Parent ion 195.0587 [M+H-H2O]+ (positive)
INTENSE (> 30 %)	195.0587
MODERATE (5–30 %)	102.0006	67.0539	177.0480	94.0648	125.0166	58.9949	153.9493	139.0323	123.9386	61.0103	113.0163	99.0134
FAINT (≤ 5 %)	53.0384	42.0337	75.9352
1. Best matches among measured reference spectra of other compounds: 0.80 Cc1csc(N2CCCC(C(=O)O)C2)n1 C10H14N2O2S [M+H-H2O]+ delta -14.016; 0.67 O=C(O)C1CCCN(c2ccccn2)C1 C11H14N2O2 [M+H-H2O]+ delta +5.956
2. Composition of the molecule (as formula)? C9H12N2O2S
3. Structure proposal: O=C(O)C1CCCN(c2nccs2)C1
4. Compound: 1-(thiazol-2-yl)piperidine-3-carboxylic acid
5. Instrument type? Orbitrap ID-X, MSn scans merged into one pseudo-MS2
6. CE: merged NCE 20/40/45/60
